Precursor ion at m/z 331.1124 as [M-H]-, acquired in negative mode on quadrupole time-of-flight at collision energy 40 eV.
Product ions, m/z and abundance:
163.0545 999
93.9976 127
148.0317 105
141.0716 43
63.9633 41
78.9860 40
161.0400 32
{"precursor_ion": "C17H19N2O3S-", "fragments": "163.0545 C5H11N2O2S-, 141.0716 C11H9-, 93.9976 CH4NO2S-, 78.9860 CH3O2S-, 63.9633 O2S-", "formula": "C17H20N2O3S", "rdbe": "9", "smiles": "CS(=O)(=O)NC1CCN(C(=O)Cc2cccc3ccccc23)C1", "name": "N-{1-[2-(naphthalen-1-yl)acetyl]pyrrolidin-3-yl}methanesulfonamide"}
